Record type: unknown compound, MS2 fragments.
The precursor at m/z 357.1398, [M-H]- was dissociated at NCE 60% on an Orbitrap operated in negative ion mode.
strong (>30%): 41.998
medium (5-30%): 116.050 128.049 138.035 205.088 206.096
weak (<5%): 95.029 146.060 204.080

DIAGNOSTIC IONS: 41.998 = cyanate
FORMULA: C23H19FN2O
GROUPS: amide, benzene ring, indole, aryl fluoride
SMILES: O=C(NCC(c1ccccc1)c1c[nH]c2ccccc12)c1ccc(F)cc1
